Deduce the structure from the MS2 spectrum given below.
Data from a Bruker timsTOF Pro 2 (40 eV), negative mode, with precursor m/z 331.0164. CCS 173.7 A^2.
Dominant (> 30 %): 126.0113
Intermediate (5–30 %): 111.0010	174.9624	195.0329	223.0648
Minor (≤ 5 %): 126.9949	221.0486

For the [M-H]- case the neutral comes to 331.0164 + 1.0073 = 332.0237 Da.
113 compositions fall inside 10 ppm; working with C12H13ClN2O5S (+0.9 ppm; RDBE 7).
Assign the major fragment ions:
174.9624 C6H4ClO2S-, loss of C6H8N2O3
111.0010 C6H4Cl-, loss of C6H8N2O5S
Product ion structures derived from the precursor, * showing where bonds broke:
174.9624 *c1ccc(S(*)(=O)=O)cc1Cl
111.0010 *c1ccc(*)c(Cl)c1
In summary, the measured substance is O=C(O)c1ccc(S(=O)(=O)N2CCCC2C(N)=O)cc1Cl, of composition C12H13ClN2O5S.
Note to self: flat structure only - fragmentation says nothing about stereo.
